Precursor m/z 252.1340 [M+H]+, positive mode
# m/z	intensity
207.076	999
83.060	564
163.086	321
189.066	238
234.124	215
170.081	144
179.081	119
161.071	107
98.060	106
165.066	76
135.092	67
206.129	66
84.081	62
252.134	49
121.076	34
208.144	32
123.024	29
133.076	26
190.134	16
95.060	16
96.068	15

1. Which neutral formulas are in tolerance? C10H19F2N3S (-0.2 ppm), C12H17N3O3 (-1.1 ppm), C7H18ClN7O (+2.3 ppm)
2. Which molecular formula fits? C12H17N3O3
3. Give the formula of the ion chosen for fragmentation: C12H18N3O3+
4. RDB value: 6
5. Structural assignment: CCN1C(=O)CCC(C(=O)O)C1c1nccn1C
6. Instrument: Orbitrap ID-X
7. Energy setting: NCE 30
